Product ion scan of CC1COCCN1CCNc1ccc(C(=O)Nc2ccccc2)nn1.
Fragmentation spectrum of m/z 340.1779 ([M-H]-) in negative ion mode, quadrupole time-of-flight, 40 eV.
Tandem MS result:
# S [above 30% of base peak]
94.0411 213.0784 221.1412 340.1798
# M [5-30%]
79.0296 92.0514 93.0463 107.0486 120.0564 183.0563 239.0904 310.1676
Collision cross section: 192.3
